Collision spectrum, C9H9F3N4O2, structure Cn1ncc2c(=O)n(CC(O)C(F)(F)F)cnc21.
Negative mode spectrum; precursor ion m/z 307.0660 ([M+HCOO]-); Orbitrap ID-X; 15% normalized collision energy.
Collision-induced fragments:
44.998  100
149.046  10 <C6H5N4O->
191.057  45 <C8H7N4O2->
261.060  22 <C9H8F3N4O2->
